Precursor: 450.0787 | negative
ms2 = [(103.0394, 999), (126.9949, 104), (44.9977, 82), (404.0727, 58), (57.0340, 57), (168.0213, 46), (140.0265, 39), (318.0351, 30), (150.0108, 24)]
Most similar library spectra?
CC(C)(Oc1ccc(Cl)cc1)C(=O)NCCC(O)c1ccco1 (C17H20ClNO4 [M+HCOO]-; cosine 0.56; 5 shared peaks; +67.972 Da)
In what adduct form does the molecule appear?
[M+HCOO]-
Which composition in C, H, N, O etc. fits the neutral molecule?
C20H20ClNO4S
Main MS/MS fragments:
404.0727 C20H19ClNO4S-, 126.9949 C6H4ClO-, 57.0340 C3H5O-
Give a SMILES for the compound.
CC(C)(Oc1ccc(Cl)cc1)C(=O)NCC(O)c1ccc(-c2ccsc2)o1
MS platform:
Orbitrap ID-X
Collision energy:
merged NCE 15/20/60
